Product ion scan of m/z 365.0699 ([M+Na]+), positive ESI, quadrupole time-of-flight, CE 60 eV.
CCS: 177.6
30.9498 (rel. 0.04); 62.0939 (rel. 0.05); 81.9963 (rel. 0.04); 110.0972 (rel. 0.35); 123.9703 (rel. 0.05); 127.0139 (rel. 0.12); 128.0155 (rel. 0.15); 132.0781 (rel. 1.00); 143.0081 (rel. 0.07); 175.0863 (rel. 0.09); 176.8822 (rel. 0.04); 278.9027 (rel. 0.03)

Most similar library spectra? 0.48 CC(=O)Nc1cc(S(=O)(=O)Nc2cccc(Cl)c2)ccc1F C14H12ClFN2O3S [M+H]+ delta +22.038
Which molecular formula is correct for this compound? C15H19ClN2O3S
Any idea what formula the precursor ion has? C15H19ClN2NaO3S+
What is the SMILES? C1C2CCCC2C(C(N)=O)N1S(=O)(=O)c1c(C)cccc1Cl
